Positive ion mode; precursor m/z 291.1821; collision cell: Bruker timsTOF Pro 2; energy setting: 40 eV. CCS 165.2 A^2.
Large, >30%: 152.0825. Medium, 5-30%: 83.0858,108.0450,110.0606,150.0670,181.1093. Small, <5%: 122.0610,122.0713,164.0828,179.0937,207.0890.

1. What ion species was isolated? [M+H]+
2. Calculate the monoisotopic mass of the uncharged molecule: 290.1743
3. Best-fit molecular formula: C15H22N4O2
4. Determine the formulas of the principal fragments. 181.1093 C8H13N4O+, 152.0825 C7H10N3O+, 83.0858 C6H11+
5. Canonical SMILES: C=C(C)CC(C)C(=O)N1CCC(c2cc(O)nc(N)n2)C1
6. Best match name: 1-[3-(2-amino-6-hydroxypyrimidin-4-yl)pyrrolidin-1-yl]-2,4-dimethylpent-4-en-1-one
